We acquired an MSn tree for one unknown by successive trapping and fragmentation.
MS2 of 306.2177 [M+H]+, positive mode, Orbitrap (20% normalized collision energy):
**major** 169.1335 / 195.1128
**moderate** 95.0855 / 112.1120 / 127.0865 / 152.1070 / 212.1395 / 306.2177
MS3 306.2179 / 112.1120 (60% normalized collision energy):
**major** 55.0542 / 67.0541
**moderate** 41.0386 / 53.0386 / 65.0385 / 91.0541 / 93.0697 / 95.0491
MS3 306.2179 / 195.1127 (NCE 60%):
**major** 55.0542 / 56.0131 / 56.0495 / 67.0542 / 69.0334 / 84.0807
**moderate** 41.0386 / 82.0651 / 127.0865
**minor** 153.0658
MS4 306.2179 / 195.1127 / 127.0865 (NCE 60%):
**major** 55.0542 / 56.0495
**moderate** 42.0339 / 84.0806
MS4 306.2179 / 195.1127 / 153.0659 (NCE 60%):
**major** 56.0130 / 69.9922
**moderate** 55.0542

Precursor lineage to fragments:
C17H28N3O2+, minus C10H14N2O2 gives C7H14N+
C17H28N3O2+, minus C7H13N gives C10H15N2O2+, minus C4H4O gives C6H11N2O+
C17H28N3O2+, minus C7H13N gives C10H15N2O2+, minus C3H6 gives C7H9N2O2+
{"formula": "C17H27N3O2", "name": "3-[(cyclohex-1-en-1-yl)methyl]-1-(1-cyclopropanecarbonylpiperidin-4-yl)urea", "smiles": "O=C(NCC1=CCCCC1)NC1CCN(C(=O)C2CC2)CC1"}
